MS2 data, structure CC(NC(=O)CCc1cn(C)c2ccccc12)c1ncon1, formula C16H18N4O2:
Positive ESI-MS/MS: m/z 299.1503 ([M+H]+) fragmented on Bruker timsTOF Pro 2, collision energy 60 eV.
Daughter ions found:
77.039, 14
91.054, 4
102.047, 2
103.055, 12
115.055, 9
117.058, 3
117.071, 6
127.055, 5
128.050, 16
142.065, 2
143.074, 28
144.082, 100
